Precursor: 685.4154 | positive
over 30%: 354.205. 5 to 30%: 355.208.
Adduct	[2M+Na]+
Neutral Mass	331.2147
Formula	C20H29NO3
Fragments	354.205 C20H29NNaO3+
Instrument	Bruker timsTOF Pro 2
Collision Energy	20 eV
Ccs	253.1
